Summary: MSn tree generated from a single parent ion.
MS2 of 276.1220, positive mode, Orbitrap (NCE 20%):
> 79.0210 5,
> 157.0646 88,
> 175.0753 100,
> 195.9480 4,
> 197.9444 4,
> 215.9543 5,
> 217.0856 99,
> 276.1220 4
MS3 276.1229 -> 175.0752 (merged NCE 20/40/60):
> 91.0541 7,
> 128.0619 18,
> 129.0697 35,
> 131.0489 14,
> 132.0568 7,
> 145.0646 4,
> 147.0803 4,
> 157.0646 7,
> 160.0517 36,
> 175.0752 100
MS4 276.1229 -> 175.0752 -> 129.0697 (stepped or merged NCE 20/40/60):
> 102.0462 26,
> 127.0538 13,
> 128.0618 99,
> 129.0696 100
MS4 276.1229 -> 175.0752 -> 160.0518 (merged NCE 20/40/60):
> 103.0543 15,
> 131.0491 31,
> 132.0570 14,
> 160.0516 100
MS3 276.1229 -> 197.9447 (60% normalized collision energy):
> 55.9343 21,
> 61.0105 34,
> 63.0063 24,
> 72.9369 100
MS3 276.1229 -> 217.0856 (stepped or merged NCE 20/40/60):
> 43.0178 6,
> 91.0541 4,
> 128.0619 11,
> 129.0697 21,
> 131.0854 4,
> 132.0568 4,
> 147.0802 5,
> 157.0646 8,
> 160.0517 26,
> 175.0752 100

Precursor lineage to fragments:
C15H18NO4+ -(C4H7NO2)-> C11H11O2+ -(CH2O2)-> C10H9+
C15H18NO4+ -(C4H7NO2)-> C11H11O2+ -(CH3)-> C10H8O2+
C15H18NO4+ -(C2H5NO)-> C13H13O3+
adduct	[M+NH4]+
formula	C15H14O4
smiles	CC(=O)Oc1cc(C)c(OC(C)=O)c2ccccc12
name	Acetomenaphthone
